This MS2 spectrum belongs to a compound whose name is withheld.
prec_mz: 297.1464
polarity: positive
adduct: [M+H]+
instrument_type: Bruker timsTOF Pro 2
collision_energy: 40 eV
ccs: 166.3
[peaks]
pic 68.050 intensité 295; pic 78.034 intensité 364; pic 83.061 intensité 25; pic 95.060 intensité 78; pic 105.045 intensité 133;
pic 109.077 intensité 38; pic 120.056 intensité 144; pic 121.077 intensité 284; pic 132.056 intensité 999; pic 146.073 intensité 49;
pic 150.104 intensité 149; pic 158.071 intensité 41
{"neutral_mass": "296.1386", "precursor_ion": "C15H17N6O+", "formula": "C15H16N6O", "groups": "tertiary amine; pyridine; pyrazole", "smiles": "Cc1cnn(C2CN(Cc3nc(-c4cccnc4)no3)C2)c1"}
